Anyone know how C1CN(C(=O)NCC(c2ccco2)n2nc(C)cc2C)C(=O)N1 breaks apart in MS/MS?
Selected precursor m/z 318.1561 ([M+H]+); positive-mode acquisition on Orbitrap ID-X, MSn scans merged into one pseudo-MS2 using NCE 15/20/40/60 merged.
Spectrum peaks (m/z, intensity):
mz	Intensity
222.0873	999
87.0551	525
136.0392	476
70.0286	320
108.0443	295
80.0494	253
110.0599	176
65.0385	98
